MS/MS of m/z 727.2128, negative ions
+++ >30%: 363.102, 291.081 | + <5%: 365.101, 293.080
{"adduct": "[2M-H]-", "neutral_mass": "364.1093", "formula": "C17H20N2O5S", "fragments": "363.102 C17H19N2O5S-, 291.081 C14H15N2O3S-", "smiles": "O=C(O)CCN(C(=O)c1ccc2c(c1)NC(=O)CS2)C1CCOCC1", "name": "3-[N-(oxan-4-yl)-1-(3-oxo-3,4-dihydro-2H-1,4-benzothiazin-6-yl)formamido]propanoic acid", "instrument": "Bruker timsTOF Pro 2", "collision_energy": "40 eV", "ccs": "256.1"}
